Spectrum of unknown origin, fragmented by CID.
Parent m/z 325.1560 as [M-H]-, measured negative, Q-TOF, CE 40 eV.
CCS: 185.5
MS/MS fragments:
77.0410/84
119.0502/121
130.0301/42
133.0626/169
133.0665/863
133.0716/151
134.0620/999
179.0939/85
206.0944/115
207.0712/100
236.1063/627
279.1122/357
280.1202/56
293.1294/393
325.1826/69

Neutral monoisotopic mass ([M-H]-): 325.1560 + 1.0073 = 326.1633 Da
formula_candidates=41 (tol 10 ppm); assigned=C19H22N2O3; error=+0.7 ppm; rdbe=10
What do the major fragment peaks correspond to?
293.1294 C18H17N2O2-, loss of methanol (CH4O)
279.1122 C17H15N2O2-, loss of C2H6O
236.1063 C16H14NO-, loss of C3H7NO2
134.0620 C8H8NO-, loss of C11H13NO2
133.0665 C9H9O-, loss of C10H12N2O2
So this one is N1-(1-methoxy-2-phenylpropan-2-yl)-N3-methylbenzene-1,3-dicarboxamide, C19H22N2O3, with SMILES CNC(=O)c1cccc(C(=O)NC(C)(COC)c2ccccc2)c1.
